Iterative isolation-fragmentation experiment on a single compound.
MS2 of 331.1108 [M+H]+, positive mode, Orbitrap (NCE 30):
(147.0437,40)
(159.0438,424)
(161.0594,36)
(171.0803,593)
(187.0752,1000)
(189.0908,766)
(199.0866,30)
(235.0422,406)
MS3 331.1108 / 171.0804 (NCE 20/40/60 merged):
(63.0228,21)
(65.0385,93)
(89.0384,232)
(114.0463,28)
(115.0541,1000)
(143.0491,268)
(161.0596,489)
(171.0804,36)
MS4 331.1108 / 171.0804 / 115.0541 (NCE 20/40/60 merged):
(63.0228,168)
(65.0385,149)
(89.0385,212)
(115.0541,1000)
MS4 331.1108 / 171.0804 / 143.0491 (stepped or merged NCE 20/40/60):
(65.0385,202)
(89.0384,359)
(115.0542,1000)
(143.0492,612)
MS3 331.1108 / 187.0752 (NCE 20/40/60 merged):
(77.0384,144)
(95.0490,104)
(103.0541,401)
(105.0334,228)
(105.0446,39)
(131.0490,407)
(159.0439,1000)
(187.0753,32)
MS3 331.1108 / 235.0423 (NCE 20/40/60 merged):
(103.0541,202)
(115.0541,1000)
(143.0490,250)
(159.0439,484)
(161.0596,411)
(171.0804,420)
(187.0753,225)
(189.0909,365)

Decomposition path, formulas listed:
C17H19N2O3S+, minus C5H8N2O2S gives C12H11O+, minus C3H4O gives C9H7+
C17H19N2O3S+, minus C5H8N2O2S gives C12H11O+, minus C2H4 gives C10H7O+
C17H19N2O3S+, minus C5H8N2 gives C12H11O3S+
{"formula": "C17H18N2O3S", "smiles": "c1(S(=O)(=O)n2ccnc2CC)ccc(OCC)c2ccccc12"}
